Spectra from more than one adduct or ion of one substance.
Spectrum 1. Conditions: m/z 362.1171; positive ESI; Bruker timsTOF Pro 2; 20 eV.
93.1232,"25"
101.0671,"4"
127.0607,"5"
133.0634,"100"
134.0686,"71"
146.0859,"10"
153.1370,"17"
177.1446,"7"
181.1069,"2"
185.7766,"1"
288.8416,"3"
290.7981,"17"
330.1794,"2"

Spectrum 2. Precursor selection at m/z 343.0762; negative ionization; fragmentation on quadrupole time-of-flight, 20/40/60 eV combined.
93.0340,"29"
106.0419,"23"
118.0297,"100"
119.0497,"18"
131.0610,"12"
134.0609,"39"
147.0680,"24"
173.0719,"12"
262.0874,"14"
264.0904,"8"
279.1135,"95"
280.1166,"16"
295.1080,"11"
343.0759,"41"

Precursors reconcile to 344.0833 from 362.1171 as [M+NH4]+; 344.0835 from 343.0762 as [M-H]-.
Empirical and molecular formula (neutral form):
C17H16N2O4S
Major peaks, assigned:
from the [M+NH4]+ precursor, 133.0634 C9H9O+
Proposed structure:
O=S(=O)(Cc1noc2ccccc12)NC1COc2ccccc2C1
